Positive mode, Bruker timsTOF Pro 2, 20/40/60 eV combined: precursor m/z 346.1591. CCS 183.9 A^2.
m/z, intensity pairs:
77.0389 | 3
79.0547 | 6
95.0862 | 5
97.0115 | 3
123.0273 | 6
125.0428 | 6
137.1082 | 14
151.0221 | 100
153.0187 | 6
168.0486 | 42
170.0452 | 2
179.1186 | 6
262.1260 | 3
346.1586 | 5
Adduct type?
[M+H]+
Monoisotopic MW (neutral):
345.1511
PRECURSOR_FORMULA:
C18H24N3O2S+
Q: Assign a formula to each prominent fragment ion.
179.1186 C10H15N2O+, 168.0486 C8H10NOS+, 151.0221 C8H7OS+, 137.1082 C8H13N2+, 125.0428 C7H9S+
Note: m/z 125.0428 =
C7H9S+
Which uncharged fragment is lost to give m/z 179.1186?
C8H9NOS
Candidate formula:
C18H23N3O2S
Degrees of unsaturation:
9
Substructure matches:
amide, thiophene
Structure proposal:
Cc1nc(C2(NC(=O)c3cc4c(s3)CCC4)CCCCCC2)no1
